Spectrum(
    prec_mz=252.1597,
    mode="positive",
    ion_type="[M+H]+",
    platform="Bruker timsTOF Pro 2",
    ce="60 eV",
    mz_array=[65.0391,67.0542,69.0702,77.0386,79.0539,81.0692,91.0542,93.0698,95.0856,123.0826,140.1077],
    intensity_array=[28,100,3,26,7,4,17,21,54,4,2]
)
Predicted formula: C14H21NO3. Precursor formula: C14H22NO3+. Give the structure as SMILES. O=C(NC1CCCCCC1C(=O)O)C1CC=CC1.
